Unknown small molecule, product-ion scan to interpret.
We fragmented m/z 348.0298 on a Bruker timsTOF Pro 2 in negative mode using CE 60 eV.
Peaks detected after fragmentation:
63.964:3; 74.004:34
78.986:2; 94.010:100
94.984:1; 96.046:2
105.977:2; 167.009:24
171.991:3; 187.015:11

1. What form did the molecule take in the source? [M-H]-
2. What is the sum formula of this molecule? C12H13F2N3O3S2
3. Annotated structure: Cn1nc(C(F)F)c2cc(C(=O)NC3CCS(=O)(=O)C3)sc21
